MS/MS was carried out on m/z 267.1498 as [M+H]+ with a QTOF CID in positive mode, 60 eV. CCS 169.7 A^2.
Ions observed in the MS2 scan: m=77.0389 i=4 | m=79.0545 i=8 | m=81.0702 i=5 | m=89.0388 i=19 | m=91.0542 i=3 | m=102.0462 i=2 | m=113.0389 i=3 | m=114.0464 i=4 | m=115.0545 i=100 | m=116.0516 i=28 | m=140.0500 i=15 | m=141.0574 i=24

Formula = C17H18N2O
Smiles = CC12CC(CN1C(=O)c1ccc(C3(C#N)CC3)cc1)C2
